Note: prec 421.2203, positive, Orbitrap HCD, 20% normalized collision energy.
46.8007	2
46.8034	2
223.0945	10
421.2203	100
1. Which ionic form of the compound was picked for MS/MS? [M+Na]+
2. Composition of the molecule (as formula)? C21H34O7
3. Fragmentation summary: 223.0945 C10H16NaO4+
4. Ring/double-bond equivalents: 5
5. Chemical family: Organic acids and derivatives > Carboxylic acids and derivatives > Dicarboxylic acids and derivatives
6. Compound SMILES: CCC(CC1CCC(C(C)C(=O)O)O1)OC(=O)C(C)C1CCC(CC(C)=O)O1
